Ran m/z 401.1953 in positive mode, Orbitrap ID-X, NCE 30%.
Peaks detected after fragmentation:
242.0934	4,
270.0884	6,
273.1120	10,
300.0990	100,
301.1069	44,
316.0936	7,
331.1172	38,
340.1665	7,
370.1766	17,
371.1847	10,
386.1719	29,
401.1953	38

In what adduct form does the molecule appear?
[M+H]+
Candidate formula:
C23H28O6
Functional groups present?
methoxy, benzene ring
Propose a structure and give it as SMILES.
COc1cc2c(c(OC)c1OC)-c1c(cc3c(c1OC)OCO3)CC(C)C(C)C2
Q: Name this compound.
Schisandrin B
